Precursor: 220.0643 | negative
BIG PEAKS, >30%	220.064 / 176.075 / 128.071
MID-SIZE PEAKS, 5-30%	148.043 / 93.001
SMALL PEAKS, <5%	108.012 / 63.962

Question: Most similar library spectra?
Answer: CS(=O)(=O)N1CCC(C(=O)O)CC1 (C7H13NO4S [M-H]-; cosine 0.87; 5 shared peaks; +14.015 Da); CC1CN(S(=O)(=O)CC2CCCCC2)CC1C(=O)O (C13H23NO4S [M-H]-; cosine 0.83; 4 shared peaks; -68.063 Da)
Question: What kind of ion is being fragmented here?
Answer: [M-H]-
Question: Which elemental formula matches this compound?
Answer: C8H15NO4S
Question: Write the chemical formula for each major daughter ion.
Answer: 176.075 C7H14NO2S-; 148.043 C5H10NO2S-; 128.071 C6H10NO2-; 108.012 C2H6NO2S-; 93.001 C2H5O2S-
Question: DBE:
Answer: 2
Question: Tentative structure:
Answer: CCS(=O)(=O)N1CCC(C(=O)O)CC1
Question: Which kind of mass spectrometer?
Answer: Orbitrap ID-X
Question: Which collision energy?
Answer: NCE 20
